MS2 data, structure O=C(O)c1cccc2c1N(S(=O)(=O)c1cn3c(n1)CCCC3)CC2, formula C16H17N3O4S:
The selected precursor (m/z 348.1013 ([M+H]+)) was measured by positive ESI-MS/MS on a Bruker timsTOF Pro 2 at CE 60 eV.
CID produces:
low abundance | 121.076 [C7H9N2+],122.084 [C7H10N2+],125.071,130.065 [C9H8N+],173.071
less abundant | 82.065,89.039 [C7H5+],90.047 [C7H6+],107.024,116.050 [C8H6N+],118.042,149.072,163.063 [C9H9NO2+],169.044 [C7H9N2OS+],224.082,225.089,266.130
abundant | 117.058 [C8H7N+],144.045 [C9H6NO+],145.053 [C9H7NO+]
Ion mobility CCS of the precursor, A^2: 175.8
